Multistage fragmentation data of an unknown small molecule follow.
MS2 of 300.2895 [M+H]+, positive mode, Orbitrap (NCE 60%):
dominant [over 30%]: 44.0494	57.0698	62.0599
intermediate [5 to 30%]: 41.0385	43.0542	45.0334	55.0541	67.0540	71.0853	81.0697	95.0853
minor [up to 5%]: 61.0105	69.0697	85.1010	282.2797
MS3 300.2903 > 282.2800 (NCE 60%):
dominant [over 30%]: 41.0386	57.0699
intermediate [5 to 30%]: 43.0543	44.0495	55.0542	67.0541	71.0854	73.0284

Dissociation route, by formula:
C18H38NO2+ -(H2O)-> C18H36NO+
1. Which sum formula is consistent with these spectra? C18H37NO2
2. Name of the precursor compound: Palmitoylethanolamide
3. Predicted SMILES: CCCCCCCCCCCCCCCC(=O)NCCO
